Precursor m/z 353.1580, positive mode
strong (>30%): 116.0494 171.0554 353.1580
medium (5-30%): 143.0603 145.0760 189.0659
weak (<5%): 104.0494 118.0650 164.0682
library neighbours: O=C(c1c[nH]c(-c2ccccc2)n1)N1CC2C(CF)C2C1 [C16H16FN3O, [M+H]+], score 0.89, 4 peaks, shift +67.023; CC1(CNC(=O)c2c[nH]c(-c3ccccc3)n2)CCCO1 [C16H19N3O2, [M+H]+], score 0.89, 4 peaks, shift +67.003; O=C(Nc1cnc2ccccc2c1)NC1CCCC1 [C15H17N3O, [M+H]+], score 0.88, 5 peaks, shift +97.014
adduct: [M+H]+
neutral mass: 352.1511
candidate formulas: C19H25FO3S (-0.3 ppm), C15H16N10O (-0.4 ppm), C17H19F3N4O (-1.1 ppm), C13H26FN4O2PS (+2.6 ppm), C22H24O2S (+2.9 ppm); 29 CHNOPSFCl formulas within 5 ppm
formula: C17H19F3N4O
precursor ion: C17H20F3N4O+
smiles: O=C(NCC1CCN(CC(F)(F)F)C1)c1cncn1-c1ccccc1
instrument: Orbitrap ID-X
collision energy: NCE 20/45/60 merged
